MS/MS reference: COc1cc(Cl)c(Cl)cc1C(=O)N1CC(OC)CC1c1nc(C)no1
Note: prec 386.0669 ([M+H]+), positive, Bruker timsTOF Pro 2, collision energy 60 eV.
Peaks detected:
# m/z	Abund
96.984	4
108.984	5
111.000	14
131.953	8
144.961	32
146.977	5
159.948	100
172.967	8
174.971	2
187.943	33
202.967	72
CCS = 185.5
